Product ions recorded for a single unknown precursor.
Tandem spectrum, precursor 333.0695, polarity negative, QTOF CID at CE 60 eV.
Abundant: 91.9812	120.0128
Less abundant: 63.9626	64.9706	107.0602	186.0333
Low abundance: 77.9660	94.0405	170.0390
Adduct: [M-H]-
Formula: C11H18N4O4S2
Name: N-[2-(1,1-dioxo-1lambda6,2-thiazolidin-2-yl)ethyl]-5H,6H,7H-pyrrolo[1,2-a]imidazole-3-sulfonamide
Smiles: O=S(=O)(NCCN1CCCS1(=O)=O)c1cnc2n1CCC2
